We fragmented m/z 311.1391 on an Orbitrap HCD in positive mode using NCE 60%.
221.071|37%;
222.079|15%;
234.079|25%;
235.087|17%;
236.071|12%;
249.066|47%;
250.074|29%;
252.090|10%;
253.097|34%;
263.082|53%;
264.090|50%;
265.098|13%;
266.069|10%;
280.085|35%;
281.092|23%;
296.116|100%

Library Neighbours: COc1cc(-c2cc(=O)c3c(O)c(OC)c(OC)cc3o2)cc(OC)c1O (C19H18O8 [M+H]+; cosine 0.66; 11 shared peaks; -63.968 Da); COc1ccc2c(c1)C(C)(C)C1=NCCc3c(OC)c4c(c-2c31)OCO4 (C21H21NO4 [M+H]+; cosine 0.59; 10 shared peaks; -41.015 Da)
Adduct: [M+H]+
Candidate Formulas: C18H18N2O3 (+0.3 ppm), C11H24ClN4O2P (-2.3 ppm), C12H24Cl2N4O (-2.9 ppm); 20 CHNOPSFCl formulas within 5 ppm
Formula: C18H18N2O3
Fragments: 296.116 C17H16N2O3+; 280.085 C16H12N2O3+; 264.090 C16H12N2O2+; 263.082 C16H11N2O2+; 253.097 C15H13N2O2+; 250.074 C15H10N2O2+; 249.066 C15H9N2O2+; 234.079 C15H10N2O+
Smiles: COc1ccc(-c2ccnc3c(OC)ccc(N)c23)cc1OC
